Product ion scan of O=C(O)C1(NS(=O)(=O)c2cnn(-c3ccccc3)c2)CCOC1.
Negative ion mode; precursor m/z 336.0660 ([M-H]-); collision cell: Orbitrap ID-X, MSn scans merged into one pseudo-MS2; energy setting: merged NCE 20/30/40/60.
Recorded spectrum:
(50.0035,0.14)[C3N-] (92.0506,0.64) (116.0506,0.43) (141.0458,0.47)[C9H5N2-] (143.0614,1.00)[C9H7N2-] (207.0228,0.26)[C9H7N2O2S-] (262.0653,0.29)[C12H12N3O2S-] (336.0654,0.24)[C14H14N3O5S-]
